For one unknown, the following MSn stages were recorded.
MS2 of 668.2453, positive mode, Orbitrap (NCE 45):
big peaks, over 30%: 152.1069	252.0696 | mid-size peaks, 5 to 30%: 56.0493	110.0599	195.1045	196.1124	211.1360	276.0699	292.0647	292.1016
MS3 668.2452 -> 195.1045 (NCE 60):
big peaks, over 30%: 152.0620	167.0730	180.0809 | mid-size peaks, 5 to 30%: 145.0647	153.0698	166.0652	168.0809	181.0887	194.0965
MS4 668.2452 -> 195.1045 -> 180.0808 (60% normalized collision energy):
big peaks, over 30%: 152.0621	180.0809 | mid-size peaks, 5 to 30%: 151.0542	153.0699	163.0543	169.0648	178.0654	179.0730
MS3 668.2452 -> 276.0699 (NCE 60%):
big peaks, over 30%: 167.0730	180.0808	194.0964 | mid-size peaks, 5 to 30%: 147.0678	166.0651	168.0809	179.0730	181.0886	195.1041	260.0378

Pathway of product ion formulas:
C34H42N3O7S2+ -(C20H28N2O4S)-> C14H14NO3S+
- By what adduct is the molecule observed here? [M]+
- Formula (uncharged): C34H42N3O7S2+
- What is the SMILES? C#CCNC(=O)CCCCC[N+]1=C(C=CC=C2N(CC)c3ccc(S(=O)(=O)O)cc3C2(C)C)C(C)(C)c2cc(S(=O)(=O)O)ccc21
- Best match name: Cy3-YNE
